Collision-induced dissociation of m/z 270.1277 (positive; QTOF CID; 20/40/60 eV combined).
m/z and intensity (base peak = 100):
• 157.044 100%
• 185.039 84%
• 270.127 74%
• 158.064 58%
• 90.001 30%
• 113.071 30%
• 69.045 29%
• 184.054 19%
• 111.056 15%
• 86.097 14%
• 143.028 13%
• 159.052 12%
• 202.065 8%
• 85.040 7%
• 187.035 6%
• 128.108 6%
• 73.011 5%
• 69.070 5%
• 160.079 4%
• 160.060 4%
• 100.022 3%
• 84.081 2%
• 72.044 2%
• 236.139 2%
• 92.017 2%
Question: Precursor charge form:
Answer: [M+H]+
Question: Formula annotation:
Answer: C12H19N3O2S
Question: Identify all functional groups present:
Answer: amide; thioether
Question: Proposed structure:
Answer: Cc1noc(C(C)SCC(=O)NC2CCCC2)n1
